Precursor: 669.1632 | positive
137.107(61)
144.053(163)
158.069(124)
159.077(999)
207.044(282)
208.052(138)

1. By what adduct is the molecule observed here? [2M+Na]+
2. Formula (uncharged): C15H18ClN3OS
3. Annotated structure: Cc1nnc(CS(=O)C(C)c2ccc(Cl)cc2)n1C1CC1
4. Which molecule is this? 3-{[1-(4-chlorophenyl)ethanesulfinyl]methyl}-4-cyclopropyl-5-methyl-4H-1,2,4-triazole
5. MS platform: Bruker timsTOF Pro 2
6. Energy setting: 60 eV
7. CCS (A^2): 254.0
